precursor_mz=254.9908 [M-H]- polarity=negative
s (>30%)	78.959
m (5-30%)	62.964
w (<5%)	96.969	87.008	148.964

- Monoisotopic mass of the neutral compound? 255.9984
- Top-ranked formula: C6H9O9P
- Exam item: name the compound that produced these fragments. L-Ascorbic acid 2-phosphate
- Any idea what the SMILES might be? C(O)C(O)C1OC(=O)C(OP(=O)(O)O)=C1O
- Instrument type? Orbitrap ID-X
- Which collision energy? NCE 60%
